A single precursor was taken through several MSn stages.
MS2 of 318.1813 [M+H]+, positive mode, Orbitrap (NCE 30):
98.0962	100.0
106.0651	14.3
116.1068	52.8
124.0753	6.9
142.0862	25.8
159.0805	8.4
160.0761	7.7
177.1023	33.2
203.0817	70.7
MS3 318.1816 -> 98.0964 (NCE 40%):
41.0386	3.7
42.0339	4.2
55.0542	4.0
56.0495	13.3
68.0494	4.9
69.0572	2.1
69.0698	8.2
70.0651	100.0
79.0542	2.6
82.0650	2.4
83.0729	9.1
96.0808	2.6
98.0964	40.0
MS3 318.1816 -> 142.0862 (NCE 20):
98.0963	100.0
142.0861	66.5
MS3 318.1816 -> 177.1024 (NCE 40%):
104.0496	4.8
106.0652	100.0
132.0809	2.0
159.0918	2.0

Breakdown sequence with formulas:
C17H24N3O3+ -(C11H12N2O3)-> C6H12N+
C17H24N3O3+ -(C10H12N2O)-> C7H12NO2+
C17H24N3O3+ -(C7H11NO2)-> C10H13N2O+
Suggest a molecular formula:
C17H23N3O3
Give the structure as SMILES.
c1cccc(N2CCC(NC(=O)N3CCCC(C)(O)C3)C2=O)c1
